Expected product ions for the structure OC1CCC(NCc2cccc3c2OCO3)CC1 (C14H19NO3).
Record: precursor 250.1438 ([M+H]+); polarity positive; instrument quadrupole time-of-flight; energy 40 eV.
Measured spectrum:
[135.0447] 1000 C8H7O2+
[77.0392] 175 C6H5+
[105.0342] 101 C7H5O+
[79.0547] 94 C6H7+
Ion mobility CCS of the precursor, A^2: 159.2
